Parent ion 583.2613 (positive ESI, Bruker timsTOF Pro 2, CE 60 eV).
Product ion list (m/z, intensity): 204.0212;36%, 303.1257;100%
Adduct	[2M+Na]+
Neutral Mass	280.1358
Formula	C13H20N4OS
Groups	urea
Name	N-[(5-cyclopropyl-1,3,4-thiadiazol-2-yl)methyl]-3-ethyl-3-methylazetidine-1-carboxamide
Smiles	CCC1(C)CN(C(=O)NCc2nnc(C3CC3)s2)C1
